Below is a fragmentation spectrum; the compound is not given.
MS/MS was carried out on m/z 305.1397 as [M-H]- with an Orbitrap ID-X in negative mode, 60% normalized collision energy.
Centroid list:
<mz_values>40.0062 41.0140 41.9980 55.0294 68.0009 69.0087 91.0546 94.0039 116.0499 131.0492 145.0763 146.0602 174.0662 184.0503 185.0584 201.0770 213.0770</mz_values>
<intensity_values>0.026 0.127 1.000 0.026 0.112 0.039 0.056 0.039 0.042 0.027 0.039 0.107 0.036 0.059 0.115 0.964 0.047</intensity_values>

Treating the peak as [M-H]- leaves a neutral of 305.1397 + 1.0073 = 306.1470 Da.
Candidate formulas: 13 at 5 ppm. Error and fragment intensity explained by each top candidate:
C10H22N6O3S -1.4 ppm, 51%
C8H16F2N10O -2.2 ppm, 99%
C18H18N4O -3.5 ppm, 99%
C12H23ClN4O3 +3.6 ppm, 48%
C11H23N4O4P +4.2 ppm, 49%
Tied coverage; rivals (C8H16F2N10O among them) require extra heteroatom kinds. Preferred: C18H18N4O, -3.5 ppm, RDBE 12.
Assign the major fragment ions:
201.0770 C10H9N4O-, loss of C8H8
185.0584 C10H7N3O-, loss of C8H10N
184.0503 C10H6N3O-, loss of C8H11N
91.0546 C7H7-, loss of C11H10N4O
41.9980 CNO-, loss of C17H17N3; cyanate
Q: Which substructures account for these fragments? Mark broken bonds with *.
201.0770 *Nc1nc(=O)c(Cc2ccccc2)n[nH]1
185.0584 *c1nc(=O)c(Cc2ccccc2)n[nH]1
184.0503 *c1nc(=O)c(Cc2ccccc2)n[nH]1
Assigned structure O=c1nc(NCCc2ccccc2)[nH]nc1Cc1ccccc1; molecular formula C18H18N4O.
